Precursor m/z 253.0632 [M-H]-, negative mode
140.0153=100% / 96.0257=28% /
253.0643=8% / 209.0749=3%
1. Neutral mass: 254.0703
2. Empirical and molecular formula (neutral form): C11H11FN2O4
3. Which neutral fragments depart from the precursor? CO2 (carbon dioxide) to 209.0749
4. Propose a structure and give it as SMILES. O=C(O)C1COCCN1C(=O)c1cncc(F)c1
5. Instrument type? Bruker timsTOF Pro 2
6. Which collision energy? 20 eV
7. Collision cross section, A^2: 153.1
